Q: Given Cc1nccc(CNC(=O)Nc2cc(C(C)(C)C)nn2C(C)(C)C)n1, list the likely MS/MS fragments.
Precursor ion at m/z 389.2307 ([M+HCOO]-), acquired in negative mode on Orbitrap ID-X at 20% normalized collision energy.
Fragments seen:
{"mz": [148.0511, 194.1656, 343.2247], "int": [13, 9, 100]}
